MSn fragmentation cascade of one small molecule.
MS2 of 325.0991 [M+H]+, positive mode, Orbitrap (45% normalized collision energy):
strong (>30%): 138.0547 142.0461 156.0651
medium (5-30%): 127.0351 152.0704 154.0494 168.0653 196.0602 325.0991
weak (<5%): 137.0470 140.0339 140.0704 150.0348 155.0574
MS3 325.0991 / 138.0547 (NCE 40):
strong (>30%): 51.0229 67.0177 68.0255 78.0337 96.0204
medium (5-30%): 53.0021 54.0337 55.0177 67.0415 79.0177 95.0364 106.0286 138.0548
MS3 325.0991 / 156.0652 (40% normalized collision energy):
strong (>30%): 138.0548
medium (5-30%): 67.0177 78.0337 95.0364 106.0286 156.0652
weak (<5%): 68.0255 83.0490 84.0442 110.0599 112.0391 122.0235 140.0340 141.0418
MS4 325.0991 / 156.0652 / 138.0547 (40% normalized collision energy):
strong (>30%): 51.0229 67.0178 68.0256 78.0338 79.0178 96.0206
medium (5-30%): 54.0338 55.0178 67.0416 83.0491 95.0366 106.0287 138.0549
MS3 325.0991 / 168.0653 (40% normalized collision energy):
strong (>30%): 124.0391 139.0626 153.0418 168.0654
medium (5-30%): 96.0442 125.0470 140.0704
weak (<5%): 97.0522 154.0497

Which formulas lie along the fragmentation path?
C15H15F2N2O4+, minus C8H7F2NO2 gives C7H8NO2+
C15H15F2N2O4+, minus C8H5F2NO gives C7H10NO3+, minus H2O gives C7H8NO2+
C15H15F2N2O4+, minus C7H5F2NO gives C8H10NO3+
Formula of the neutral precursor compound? C15H14F2N2O4. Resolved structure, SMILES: COc1cn(CC(=O)Nc2ccc(F)cc2F)c(CO)cc1=O.
